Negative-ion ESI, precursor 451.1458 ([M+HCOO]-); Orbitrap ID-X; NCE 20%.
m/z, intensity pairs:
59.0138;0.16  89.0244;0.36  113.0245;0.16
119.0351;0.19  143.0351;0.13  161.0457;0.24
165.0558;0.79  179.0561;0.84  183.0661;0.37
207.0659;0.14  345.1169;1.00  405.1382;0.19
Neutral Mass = 406.1475
Precursor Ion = C18H27O13-
Fragments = 183.0661 C9H11O4-; 179.0561 C6H11O6-; 165.0558 C9H9O3-
Diagnostic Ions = 113.0245 = hexuronic-acid or hexose ring fragment; 59.0138 = acetate or sugar cross-ring ion
Formula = C17H26O11
Rdbe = 5
Class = Prenol lipids / Terpene glycosides
Np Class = Terpenoids / Monoterpenoids
Groups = ester; alcohol; glycoside
Smiles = CC(=O)OC1(C)CC(O)C2(O)C=COC(OC3OC(CO)C(O)C(O)C3O)C12
Name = 8-O-Acetylharpagide
